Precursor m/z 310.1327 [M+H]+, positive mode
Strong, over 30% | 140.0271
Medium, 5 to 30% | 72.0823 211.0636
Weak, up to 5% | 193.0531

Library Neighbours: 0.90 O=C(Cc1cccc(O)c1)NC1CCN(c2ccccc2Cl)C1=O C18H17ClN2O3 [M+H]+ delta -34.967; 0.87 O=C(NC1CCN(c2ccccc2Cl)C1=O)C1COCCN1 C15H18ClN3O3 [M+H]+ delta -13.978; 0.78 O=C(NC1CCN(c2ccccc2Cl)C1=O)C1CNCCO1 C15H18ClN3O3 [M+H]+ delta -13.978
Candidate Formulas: C14H25Cl2NO2 (-2.6 ppm), C15H20ClN3O2 (+3.3 ppm), C10H20FN5O3S (-5.4 ppm), C10H20ClF4N3O (+7.5 ppm); 35 CHNOPSFCl formulas within 10 ppm
Formula: C15H20ClN3O2
Groups: amide; lactam; primary amine; benzene ring; aryl chloride
Smiles: CC(C)C(N)C(=O)NC1CCN(c2ccccc2Cl)C1=O
Instrument: Bruker timsTOF Pro 2
Collision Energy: 40 eV
Ccs: 171.5
